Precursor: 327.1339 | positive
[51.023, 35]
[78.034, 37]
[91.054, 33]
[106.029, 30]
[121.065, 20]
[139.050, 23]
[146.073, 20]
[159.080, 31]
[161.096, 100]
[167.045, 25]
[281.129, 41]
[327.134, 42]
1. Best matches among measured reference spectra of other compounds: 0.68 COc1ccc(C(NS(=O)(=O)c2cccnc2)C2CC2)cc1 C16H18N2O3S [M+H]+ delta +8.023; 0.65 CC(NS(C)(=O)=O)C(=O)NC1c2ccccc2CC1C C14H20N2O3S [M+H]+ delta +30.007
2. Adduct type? [M+H]+
3. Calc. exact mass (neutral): 326.1267
4. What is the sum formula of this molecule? C18H18N2O4
5. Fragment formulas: 281.129 C17H17N2O2+; 161.096 C11H13O+; 91.054 C7H7+; 78.034 C5H4N+; 51.023 C4H3+
6. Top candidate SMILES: COc1ccc(C(NC(=O)c2cc(C(=O)O)ccn2)C2CC2)cc1
7. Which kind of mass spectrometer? Orbitrap ID-X, MSn scans merged into one pseudo-MS2
8. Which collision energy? stepped or merged NCE 20/30/40/60
